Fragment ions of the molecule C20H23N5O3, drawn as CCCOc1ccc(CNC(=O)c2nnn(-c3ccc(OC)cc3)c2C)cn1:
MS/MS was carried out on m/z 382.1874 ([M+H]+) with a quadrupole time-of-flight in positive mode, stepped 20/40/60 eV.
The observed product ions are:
above 30% of base peak: m/z 108.045	150.092	188.071	233.104	382.188
5-30%: m/z 145.053	147.069	151.051	160.076	162.089	173.048	216.078
CCS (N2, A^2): 207.7
